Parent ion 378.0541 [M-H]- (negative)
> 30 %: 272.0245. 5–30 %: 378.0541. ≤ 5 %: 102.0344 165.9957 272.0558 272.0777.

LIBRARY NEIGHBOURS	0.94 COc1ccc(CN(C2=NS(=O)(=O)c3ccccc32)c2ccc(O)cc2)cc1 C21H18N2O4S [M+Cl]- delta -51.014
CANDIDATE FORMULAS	C16H11F2N3O6 (-0.6 ppm), C11H23ClNO7PS (-2.0 ppm), C19H13N3O4S (-3.4 ppm), C11H14FN5O7S (+4.2 ppm), C12H18F4NO4PS (-4.4 ppm); 79 CHNOPSFCl formulas within 5 ppm
FORMULA	C19H13N3O4S
SMILES	O=C(Oc1ccc(NC2=NS(=O)(=O)c3ccccc32)cc1)c1cccnc1
INSTRUMENT	Orbitrap ID-X
COLLISION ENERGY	NCE 45
